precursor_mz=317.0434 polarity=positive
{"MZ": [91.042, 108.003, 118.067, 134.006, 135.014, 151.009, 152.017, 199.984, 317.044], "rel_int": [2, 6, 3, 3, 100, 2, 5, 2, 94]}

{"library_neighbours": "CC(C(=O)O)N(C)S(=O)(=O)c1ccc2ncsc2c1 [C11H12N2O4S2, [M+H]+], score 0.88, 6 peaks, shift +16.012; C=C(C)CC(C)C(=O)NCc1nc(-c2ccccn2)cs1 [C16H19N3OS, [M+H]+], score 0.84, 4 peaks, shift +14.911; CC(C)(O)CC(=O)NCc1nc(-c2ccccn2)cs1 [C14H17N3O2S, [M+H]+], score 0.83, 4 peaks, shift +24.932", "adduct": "[M+H]+", "formula": "C12H13FN2O3S2", "precursor_ion": "C12H14FN2O3S2+", "fragments": "135.014 C7H5NS+, 134.006 C7H4NS+", "groups": "sulfonamide, benzene ring, morpholine, thiazole", "smiles": "O=S(=O)(c1ccc2ncsc2c1)N1CCOC(CF)C1", "instrument": "Bruker timsTOF Pro 2", "collision_energy": "20/40/60 eV combined", "ccs": "174.2"}
